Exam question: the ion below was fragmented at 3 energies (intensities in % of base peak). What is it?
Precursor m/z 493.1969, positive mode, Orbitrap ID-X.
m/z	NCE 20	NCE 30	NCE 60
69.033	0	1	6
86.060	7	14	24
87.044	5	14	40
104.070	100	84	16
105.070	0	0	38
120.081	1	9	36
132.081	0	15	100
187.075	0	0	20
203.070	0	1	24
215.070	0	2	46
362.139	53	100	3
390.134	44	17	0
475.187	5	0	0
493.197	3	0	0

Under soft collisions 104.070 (C4H10NO2+) leads; under hard collisions 132.081 (C9H10N+) leads.
Give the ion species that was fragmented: [M+H]+
Annotate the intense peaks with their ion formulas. 390.134 C23H20NO5+; 362.139 C22H20NO4+; 215.070 C13H11O3+; 203.070 C12H11O3+; 187.075 C12H11O2+; 132.081 C9H10N+; 120.081 C8H10N+; 105.070 C8H9+
So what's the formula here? C27H28N2O7
Enter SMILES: O=C(O)CCCNC(=O)C(Cc1ccccc1)NC(=O)COc1ccc2c3c(c(=O)oc2c1)CCC3
